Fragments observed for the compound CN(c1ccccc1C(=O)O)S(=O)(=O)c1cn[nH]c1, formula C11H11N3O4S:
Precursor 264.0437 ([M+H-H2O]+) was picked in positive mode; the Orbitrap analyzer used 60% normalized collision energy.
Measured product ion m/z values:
134.060 = 1000 "C8H8NO+"
91.054 = 626 "C7H7+"
79.021 = 617
106.065 = 614 "C7H8N+"
130.990 = 525 "C3H3N2O2S+"
95.049 = 501 "C6H7O+"
79.054 = 368 "C6H7+"
83.024 = 329
116.049 = 310 "C8H6N+"
104.049 = 303 "C7H6N+"
81.044 = 261
132.044 = 191 "C8H6NO+"
105.033 = 182 "C7H5O+"
61.010 = 151
105.045 = 134
63.997 = 132
